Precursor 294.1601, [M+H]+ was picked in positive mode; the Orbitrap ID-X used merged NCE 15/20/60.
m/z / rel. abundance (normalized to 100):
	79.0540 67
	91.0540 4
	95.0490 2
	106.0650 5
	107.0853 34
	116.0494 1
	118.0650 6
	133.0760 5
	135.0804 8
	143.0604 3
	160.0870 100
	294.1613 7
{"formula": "C18H19N3O", "smiles": "O=C(Nc1[nH]ncc1-c1ccccc1)C1CC2C=CC1CC2"}
